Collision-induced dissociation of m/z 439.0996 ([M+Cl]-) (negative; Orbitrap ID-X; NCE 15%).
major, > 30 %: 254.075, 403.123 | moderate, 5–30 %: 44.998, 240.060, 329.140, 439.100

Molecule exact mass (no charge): 404.1307. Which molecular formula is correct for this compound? C22H20N4O2S. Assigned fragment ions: 403.123 C22H19N4O2S-, 240.060 C13H10N3S-. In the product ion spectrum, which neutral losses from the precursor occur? ClH (hydrogen chloride) to 403.123. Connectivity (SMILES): COc1ccc(NC(=O)CSc2cc(C)nc3c(-c4ccccc4)cnn23)cc1.
